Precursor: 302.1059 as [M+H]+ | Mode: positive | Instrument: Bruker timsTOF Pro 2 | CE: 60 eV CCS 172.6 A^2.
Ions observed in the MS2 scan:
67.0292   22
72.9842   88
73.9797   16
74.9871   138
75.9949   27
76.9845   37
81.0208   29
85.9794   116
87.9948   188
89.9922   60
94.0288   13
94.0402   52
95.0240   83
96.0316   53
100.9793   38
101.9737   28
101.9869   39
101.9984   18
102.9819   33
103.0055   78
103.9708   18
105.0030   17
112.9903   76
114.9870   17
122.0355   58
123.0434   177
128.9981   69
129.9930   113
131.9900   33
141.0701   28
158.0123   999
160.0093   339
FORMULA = C16H16ClN3O
SMILES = Cc1ccc(C2=CCN(c3cn[nH]c(=O)c3Cl)CC2)cc1
